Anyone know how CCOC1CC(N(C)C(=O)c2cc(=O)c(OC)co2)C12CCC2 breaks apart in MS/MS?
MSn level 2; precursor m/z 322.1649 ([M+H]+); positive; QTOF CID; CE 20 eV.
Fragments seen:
91.055;4
93.070;12
111.081;4
127.039;3
136.040;3
166.051;12
182.082;17
184.061;15
194.045;5
196.061;3
202.087;4
207.102;13
216.102;3
248.128;8
276.123;7
322.166;100
